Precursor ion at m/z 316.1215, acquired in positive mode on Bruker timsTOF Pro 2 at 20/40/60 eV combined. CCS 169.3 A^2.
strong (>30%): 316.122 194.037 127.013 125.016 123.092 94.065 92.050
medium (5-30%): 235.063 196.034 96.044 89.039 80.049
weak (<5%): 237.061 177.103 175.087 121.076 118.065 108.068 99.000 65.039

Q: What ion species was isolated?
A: [M+H]+
Q: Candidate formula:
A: C17H18ClN3O
Q: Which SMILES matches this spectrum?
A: CN1C(=O)CC(NCc2cccc(Cl)c2)C1c1cccnc1
Q: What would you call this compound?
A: (4R,5S)-4-{[(3-chlorophenyl)methyl]amino}-1-methyl-5-(pyridin-3-yl)pyrrolidin-2-one
